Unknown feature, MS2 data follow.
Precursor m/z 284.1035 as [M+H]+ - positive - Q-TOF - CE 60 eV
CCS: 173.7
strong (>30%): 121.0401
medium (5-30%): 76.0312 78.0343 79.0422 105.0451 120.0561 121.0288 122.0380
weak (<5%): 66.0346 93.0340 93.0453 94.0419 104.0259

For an [M+H]+ ion, the uncharged species has mass 284.1035 - 1.0073 = 283.0962 Da.
Within 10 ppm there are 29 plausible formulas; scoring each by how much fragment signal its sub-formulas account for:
C8H13N9OS -0.5 ppm, 100%
C15H13N3O3 +1.9 ppm, 100%
C12H14FN3O4 -2.2 ppm, 100%
Result: C15H13N3O3 (+1.9 ppm, RDBE 11). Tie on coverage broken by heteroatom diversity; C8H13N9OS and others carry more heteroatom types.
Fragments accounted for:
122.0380 C7H6O2+, loss of C8H8N3O
121.0288 C7H5O2+, loss of C8H9N3O
120.0561 C6H6N3+, loss of C9H8O3
79.0422 C5H5N+, loss of C10H9N2O3
78.0343 C5H4N+, loss of C10H10N2O3
76.0312 C6H4+, loss of C9H10N3O3
Candidate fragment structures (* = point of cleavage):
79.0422 *c1ccncc1
78.0343 *c1ccncc1
All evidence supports C15H13N3O3 with the connectivity COc1ccc(-c2nc(-c3ccncc3)no2)cc1OC.
